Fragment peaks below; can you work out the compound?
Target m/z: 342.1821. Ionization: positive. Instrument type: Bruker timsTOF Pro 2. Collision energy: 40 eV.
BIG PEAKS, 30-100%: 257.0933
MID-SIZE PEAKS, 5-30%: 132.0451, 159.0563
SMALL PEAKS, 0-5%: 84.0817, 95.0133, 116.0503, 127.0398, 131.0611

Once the [M+H]+ adduct is accounted for, M = 342.1821 - 1.0073 = 341.1748 Da.
Candidates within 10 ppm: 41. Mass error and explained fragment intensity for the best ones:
C19H23N3O3 +2.6 ppm, 97%
C14H24ClN7O +5.1 ppm, 88%
C13H24N7O2P +5.6 ppm, 95%
Fragment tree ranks C19H23N3O3 first (+2.6 ppm, RDBE 10).
Formulas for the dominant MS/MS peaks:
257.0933 C14H13N2O3+, loss of piperidine (C5H11N)
159.0563 C9H7N2O+, loss of C10H17NO2
131.0611 C8H7N2+, loss of C11H17NO3
84.0817 C5H10N+, loss of C14H14N2O3; tetrahydropyridinium (piperidine type)
Structural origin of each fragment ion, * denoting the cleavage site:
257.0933 *Cc1cccc(-c2noc(C3CC3C(=O)OC)n2)c1
159.0563 *Cc1cccc(-c2noc(*)n2)c1
84.0817 *N1CCCCC1
So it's COC(=O)C1CC1c1nc(-c2cccc(CN3CCCCC3)c2)no1, which fits C19H23N3O3.
